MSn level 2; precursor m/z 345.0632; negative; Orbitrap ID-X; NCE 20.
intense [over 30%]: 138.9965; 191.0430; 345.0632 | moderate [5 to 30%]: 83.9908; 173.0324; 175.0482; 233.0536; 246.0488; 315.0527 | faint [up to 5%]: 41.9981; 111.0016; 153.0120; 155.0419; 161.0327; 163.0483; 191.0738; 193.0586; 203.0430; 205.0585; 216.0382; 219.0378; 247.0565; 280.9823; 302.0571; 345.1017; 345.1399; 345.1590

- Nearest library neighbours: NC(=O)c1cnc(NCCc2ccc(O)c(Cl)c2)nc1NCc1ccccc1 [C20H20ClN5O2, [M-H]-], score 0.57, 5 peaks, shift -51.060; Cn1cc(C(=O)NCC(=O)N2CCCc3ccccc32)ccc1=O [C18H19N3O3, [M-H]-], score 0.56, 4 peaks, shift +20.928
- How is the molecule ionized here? [M-H]-
- Uncharged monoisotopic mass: 346.0711
- Which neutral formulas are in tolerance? C12H24Cl2N2OS2 (-0.7 ppm), C11H20Cl2N2O6 (+1.8 ppm), C13H13F3N4O2S (-1.9 ppm), C10H14N6O6S (+2.7 ppm); 55 CHNOPSFCl formulas within 5 ppm
- Which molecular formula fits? C13H13F3N4O2S
- Canonical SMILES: C(=O)(Cn1nc(C(F)(F)F)c2c1CCOC2)NCc1nccs1
